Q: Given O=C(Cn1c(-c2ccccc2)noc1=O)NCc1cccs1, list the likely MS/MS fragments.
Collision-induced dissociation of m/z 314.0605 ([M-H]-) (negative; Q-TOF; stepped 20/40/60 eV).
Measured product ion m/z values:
82.9962 / 5 "C4H3S-"
102.0349 / 9
161.0359 / 18 "C8H5N2O2-"
167.0283 / 3
175.0509 / 3 "C9H7N2O2-"
195.0235 / 100
314.0613 / 4 "C15H12N3O3S-"
Collision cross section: 168.7
